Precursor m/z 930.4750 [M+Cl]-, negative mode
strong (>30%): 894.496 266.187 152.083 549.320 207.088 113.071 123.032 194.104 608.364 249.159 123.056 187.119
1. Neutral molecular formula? C47H65N11O7
2. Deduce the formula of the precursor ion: C47H65ClN11O7-
3. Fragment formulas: 894.496 C47H64N11O7-
4. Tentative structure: CC(=O)NC(Cc1ccccc1)C(=O)NC1CCCNC(=O)C(CCCN=C(N)N)NC(=O)C(Cc2c[nH]c3ccccc23)NC(=O)C(CC2CCCCC2)NC(=O)C2CCCN2C1=O
5. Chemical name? PMX-53
6. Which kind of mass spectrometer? Orbitrap ID-X
7. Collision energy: NCE 20/30/60 merged
